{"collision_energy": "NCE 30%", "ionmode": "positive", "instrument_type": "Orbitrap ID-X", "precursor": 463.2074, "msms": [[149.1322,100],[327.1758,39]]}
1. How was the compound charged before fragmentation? [M+H]+
2. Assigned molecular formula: C24H31FN2O4S
3. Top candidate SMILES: O=C(NS(=O)(=O)N1CCC1)c1cc(C2CC2)c(OCC23CC4CC(CC(C4)C2)C3)cc1F
